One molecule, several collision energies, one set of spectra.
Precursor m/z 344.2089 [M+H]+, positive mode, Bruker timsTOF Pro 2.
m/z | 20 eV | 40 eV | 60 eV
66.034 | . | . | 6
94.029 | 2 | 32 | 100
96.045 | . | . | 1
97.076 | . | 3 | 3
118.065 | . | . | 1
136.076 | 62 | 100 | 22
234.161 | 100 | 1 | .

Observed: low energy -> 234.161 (C13H20N3O+) base peak; high energy -> 94.029 (C5H4NO+) base peak.
{"formula": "C18H25N5O2", "smiles": "CC(C)n1cccc1C(=O)N1CCN(C)C(c2nc(C3CC3)no2)C1"}
